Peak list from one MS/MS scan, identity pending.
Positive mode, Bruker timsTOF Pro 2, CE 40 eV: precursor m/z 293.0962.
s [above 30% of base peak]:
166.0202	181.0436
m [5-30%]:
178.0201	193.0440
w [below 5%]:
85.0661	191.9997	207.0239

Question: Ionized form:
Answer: [M+H]+
Question: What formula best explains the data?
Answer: C14H16N2O3S
Question: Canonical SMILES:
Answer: COc1cccc2sc(NC(=O)C3CCCOC3)nc12
